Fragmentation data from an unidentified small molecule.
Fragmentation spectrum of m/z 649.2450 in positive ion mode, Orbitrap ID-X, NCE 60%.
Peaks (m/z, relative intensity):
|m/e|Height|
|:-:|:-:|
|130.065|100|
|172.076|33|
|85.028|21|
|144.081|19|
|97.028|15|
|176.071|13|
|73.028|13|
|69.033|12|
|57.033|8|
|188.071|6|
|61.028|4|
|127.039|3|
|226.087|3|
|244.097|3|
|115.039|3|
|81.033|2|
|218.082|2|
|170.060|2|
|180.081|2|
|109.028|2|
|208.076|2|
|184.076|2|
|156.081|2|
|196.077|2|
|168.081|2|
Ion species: [M+NH4]+. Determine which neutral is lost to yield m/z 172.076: C16H31NO15. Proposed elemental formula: C27H37NO16. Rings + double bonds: 10. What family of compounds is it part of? Indolyl carboxylic acids and derivatives. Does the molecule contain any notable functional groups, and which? carboxylic acid, alcohol, glycoside, benzene ring, indole. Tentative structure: O=C(O)Cc1cn(C2OCC(OC3OC(CO)C(O)C(O)C3O)C(O)C2OC2OC(CO)C(O)C(O)C2O)c2ccccc12.
